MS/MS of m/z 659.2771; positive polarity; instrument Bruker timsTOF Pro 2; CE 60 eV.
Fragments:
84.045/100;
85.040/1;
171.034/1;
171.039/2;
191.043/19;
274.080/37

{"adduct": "[2M+H]+", "formula": "C15H18F3N3O2", "fragments": "274.080 C11H11F3N3O2+, 191.043 C7H6F3N2O+, 84.045 C4H6NO+", "smiles": "CC(C)(C)N1CC(NC(=O)c2ccncc2C(F)(F)F)CC1=O"}
